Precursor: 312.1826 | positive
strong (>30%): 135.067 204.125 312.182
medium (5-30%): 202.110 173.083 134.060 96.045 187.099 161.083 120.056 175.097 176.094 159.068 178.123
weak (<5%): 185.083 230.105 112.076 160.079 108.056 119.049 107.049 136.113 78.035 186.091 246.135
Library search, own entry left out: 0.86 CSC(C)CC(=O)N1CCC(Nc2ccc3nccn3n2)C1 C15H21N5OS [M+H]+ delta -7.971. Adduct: [M+H]+. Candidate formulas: C17H21N5O (+2.3 ppm), C16H25NO5 (+6.6 ppm), C14H25N5OS (-8.5 ppm); 21 CHNOPSFCl formulas within 10 ppm. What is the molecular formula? C17H21N5O. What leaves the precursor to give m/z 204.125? C7H8O. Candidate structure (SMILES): O=C(CC1C=CCC1)N1CCC(Nc2ccc3nccn3n2)C1. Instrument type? Bruker timsTOF Pro 2. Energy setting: 40 eV. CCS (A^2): 181.6.
